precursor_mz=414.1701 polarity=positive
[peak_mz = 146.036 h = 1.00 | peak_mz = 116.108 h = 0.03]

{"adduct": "[M+H]+", "neutral_mass": "413.1619", "formula": "C21H24ClN5O2", "fragments": "146.036 C7H4N3O+", "smiles": "CC1(C)CN(C(CNC(=O)c2cnn3ccncc23)c2ccc(Cl)cc2)CCO1", "instrument": "Bruker timsTOF Pro 2", "collision_energy": "40 eV", "ccs": "201.1"}
